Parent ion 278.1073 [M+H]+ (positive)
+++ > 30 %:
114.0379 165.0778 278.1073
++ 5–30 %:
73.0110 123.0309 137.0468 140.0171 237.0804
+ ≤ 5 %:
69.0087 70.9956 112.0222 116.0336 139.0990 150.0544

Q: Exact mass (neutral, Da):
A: 277.0997
Q: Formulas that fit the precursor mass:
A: C12H21ClNO2P (+0.7 ppm), C12H15N5OS (+1.1 ppm), C9H16FN5O2S (-3.1 ppm), C7H10F3N9 (-4.0 ppm), C9H13F6N3 (-4.8 ppm); 25 CHNOPSFCl formulas within 10 ppm
Q: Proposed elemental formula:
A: C12H15N5OS
Q: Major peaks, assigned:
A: 165.0778 C7H9N4O+; 140.0171 C6H6NOS+; 137.0468 C5H5N4O+; 123.0309 C4H3N4O+; 114.0379 C5H8NS+
Q: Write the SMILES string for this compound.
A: Cc1nc(C)c(C(=O)Nc2nnc3n2CCCC3)s1
Q: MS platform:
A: Bruker timsTOF Pro 2
Q: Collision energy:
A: stepped 20/40/60 eV
Q: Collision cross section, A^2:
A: 163.6
